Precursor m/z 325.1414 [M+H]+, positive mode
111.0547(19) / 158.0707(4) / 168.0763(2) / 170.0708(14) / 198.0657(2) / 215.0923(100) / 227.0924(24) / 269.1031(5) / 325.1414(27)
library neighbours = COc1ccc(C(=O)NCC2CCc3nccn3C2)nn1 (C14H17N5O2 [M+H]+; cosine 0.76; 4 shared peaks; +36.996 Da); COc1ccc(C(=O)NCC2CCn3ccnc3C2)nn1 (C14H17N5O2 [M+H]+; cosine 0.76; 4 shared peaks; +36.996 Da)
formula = C16H16N6O2
smiles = Cc1noc(CCN2CC(O)=C(c3nc4ccccc4[nH]3)C2=N)n1
instrument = Orbitrap ID-X
collision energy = 30% (normalized)
